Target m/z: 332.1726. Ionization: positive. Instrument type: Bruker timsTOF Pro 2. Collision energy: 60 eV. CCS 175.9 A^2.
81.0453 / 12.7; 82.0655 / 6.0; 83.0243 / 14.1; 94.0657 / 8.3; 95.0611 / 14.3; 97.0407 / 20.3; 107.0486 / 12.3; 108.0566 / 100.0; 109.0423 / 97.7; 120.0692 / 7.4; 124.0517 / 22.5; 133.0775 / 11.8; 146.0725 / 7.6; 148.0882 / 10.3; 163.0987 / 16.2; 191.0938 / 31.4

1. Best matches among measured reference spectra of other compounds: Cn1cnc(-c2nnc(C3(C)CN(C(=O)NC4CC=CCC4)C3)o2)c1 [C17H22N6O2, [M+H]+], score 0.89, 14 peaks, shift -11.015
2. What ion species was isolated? [M+H]+
3. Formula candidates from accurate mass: C16H21N5O3 (+2.7 ppm), C12H26FNO8 (+3.3 ppm), C14H18FN9 (-4.8 ppm); 35 CHNOPSFCl formulas within 10 ppm
4. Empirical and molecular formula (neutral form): C16H21N5O3
5. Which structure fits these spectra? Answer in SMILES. CCC1(C(=O)N2CC(C)(c3nnc(-c4cn(C)cn4)o3)C2)COC1
6. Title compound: 2-[1-(3-ethyloxetane-3-carbonyl)-3-methylazetidin-3-yl]-5-(1-methyl-1H-imidazol-4-yl)-1,3,4-oxadiazole
